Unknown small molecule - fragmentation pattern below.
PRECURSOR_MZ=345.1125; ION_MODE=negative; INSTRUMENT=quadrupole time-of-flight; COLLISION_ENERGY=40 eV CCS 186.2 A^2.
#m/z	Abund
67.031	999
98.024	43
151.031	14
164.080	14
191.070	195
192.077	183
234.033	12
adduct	[M-H]-
neutral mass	346.1197
precursor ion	C17H18ClN4O2-
fragments	192.077 C9H10N3O2-; 98.024 C4H4NO2-; 67.031 C3H3N2-
formula	C17H19ClN4O2
rdbe	10
groups	amide; lactam; benzene ring; imidazole; aryl chloride
smiles	CN1C(=O)CC(C(=O)NCCn2ccnc2)C1c1cccc(Cl)c1
name	2-(3-chlorophenyl)-N-[2-(1H-imidazol-1-yl)ethyl]-1-methyl-5-oxopyrrolidine-3-carboxamide
